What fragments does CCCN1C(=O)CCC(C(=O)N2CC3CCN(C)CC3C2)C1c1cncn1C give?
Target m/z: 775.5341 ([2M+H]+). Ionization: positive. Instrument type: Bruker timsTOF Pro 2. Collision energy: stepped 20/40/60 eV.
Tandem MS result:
- strong, >30%: 388.272
- medium, 5-30%: 248.141
- weak, <5%: 141.140
